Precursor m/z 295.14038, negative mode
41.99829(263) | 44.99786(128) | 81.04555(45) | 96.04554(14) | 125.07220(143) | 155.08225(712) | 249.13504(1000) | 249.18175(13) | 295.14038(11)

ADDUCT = [M+HCOO]-
FORMULA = C12H18N4O2
FRAGMENTS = 249.13504 C12H17N4O2-; 155.08225 C7H11N2O2-; 125.07220 C6H9N2O-; 81.04555 C4H5N2-; 41.99829 CNO-
DIAGNOSTIC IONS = 41.99829 = cyanate
GROUPS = amide, secondary amine, pyrrolidine, imidazole
SMILES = n1c[nH]c(C)c1CNC(=O)C12CNCC1COC2
NAME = rac-(3aR,6aR)-N-[(5-methyl-1H-imidazol-4-yl)methyl]-hexahydro-1H-furo[3,4-c]pyrrole-3a-carboxamide
INSTRUMENT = Orbitrap ID-X
COLLISION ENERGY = stepped or merged NCE 15/20/60
